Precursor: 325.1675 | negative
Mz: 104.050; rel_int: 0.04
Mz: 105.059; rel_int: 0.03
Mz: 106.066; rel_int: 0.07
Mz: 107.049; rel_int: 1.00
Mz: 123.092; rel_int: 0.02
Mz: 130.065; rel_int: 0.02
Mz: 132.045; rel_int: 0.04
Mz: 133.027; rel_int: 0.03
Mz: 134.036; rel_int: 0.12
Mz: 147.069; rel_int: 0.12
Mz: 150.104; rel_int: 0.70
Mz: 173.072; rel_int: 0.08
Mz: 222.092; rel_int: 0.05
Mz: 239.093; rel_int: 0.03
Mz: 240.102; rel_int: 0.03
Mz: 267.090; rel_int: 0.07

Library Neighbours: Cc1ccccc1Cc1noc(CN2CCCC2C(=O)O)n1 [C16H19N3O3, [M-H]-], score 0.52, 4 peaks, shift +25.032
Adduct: [M-H]-
Formula: C18H22N4O2
Fragments: 267.090 C14H11N4O2-; 173.072 C10H9N2O-; 150.104 C8H12N3-; 134.036 C6H4N3O-; 132.045 C8H6NO-; 106.066 C7H8N-; 105.059 C7H7N-; 104.050 C7H6N-
Smiles: N(C(C)=O)c1cc(C(=O)Nc2cnc(CC(C)C)nc2)ccc1C
Name: 3-acetamido-4-methyl-N-[2-(2-methylpropyl)pyrimidin-5-yl]benzamide
Instrument: Bruker timsTOF Pro 2
Collision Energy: 60 eV
Ccs: 191.3
